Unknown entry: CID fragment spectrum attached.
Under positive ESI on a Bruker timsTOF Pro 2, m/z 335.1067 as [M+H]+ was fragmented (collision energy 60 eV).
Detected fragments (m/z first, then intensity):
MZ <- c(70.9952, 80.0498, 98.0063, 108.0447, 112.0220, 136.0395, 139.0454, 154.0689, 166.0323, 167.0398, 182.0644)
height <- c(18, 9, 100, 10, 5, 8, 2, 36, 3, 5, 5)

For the [M+H]+ case the neutral comes to 335.1067 - 1.0073 = 334.0994 Da.
Formula: C16H18N2O4S, +2.1 ppm, RDBE 9 (one of 88 candidates at 10 ppm).
How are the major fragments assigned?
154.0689 C8H12NS+, loss of C8H7NO4
136.0395 C7H6NO2+, loss of C9H13NO2S
108.0447 C6H6NO+, loss of C10H13NO3S
98.0063 C4H4NS+, loss of C12H15NO4
80.0498 C5H6N+, loss of C11H13NO4S
Substructures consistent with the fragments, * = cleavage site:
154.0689 *Cc1csc(C(C)(C)C)n1
108.0447 *Nc1ccc(O)c(*)c1
98.0063 *Cc1csc(*)n1
Conclusion: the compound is CC(C)(C)c1nc(CC(=O)Nc2ccc(O)c(C(=O)O)c2)cs1, formula C16H18N2O4S.
